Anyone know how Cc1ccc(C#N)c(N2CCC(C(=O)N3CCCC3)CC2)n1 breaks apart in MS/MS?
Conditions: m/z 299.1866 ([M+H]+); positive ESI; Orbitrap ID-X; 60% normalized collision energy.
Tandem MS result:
strong (>30%): 146.072
medium (5-30%): 172.088 72.081 55.054 200.119 98.060 183.092 166.123 198.104
